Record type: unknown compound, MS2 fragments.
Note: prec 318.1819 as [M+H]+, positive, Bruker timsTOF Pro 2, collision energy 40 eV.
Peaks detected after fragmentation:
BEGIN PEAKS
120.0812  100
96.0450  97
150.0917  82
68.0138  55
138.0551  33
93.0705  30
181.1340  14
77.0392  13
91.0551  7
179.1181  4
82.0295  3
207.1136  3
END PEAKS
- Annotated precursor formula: C17H24N3O3+
- Assign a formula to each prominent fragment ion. 150.0917 C9H12NO+; 120.0812 C8H10N+; 96.0450 C5H6NO+
- m/z 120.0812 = C8H10N+
- Proposed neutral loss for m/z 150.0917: C8H12N2O2
- Formula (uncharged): C17H23N3O3
- Determine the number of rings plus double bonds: 8
- Functional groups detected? amide; methoxy; pyridine
- Best-matching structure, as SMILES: CCc1noc(C)c1C(=O)N(C)Cc1ncc(C)c(OC)c1C
